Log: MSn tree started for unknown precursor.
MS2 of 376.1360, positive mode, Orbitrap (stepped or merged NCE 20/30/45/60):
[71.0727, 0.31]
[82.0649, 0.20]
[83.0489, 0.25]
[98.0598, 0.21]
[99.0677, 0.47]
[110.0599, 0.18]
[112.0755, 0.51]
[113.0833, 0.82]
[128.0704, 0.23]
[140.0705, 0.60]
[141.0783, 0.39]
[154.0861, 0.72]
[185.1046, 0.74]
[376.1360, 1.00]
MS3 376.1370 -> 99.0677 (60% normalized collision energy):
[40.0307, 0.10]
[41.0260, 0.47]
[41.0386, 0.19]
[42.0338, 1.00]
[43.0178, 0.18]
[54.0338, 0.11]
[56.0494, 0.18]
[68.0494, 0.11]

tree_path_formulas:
C17H21F3NO5+ -(C12H12F3O4)-> C5H9NO+
adduct	[M+H]+
formula	C17H20F3NO5
smiles	O=C(COc1ccccc1OCC(F)(F)F)N1CCOCC12CCOC2
